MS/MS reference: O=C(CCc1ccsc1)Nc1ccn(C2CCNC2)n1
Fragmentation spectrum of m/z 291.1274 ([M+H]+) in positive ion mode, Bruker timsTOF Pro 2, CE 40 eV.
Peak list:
M/Z;INTENSITY;annotation
68.049;9;C4H6N+
70.065;100;C4H8N+
84.055;79;C3H6N3+
94.041;5;C4H4N3+
97.011;28;C5H5S+
111.026;16;C6H7S+
120.056;8;C6H6N3+
124.087;4;C6H10N3+
153.114;17;C7H13N4+
204.060;71;C10H10N3S+
206.054;4;
222.069;5;C10H12N3OS+
273.117;5;C14H17N4S+
CCS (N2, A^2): 166.9
